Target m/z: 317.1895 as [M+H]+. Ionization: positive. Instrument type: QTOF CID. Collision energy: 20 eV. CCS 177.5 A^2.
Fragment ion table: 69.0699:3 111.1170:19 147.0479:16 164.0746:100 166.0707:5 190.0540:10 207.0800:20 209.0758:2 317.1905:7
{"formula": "C15H28N2O3S", "smiles": "C1CCCC1C(C)(C)NC(=O)NCC1CCS(=O)(=O)CC1", "name": "3-(2-cyclopentylpropan-2-yl)-1-[(1,1-dioxo-1lambda6-thian-4-yl)methyl]urea"}
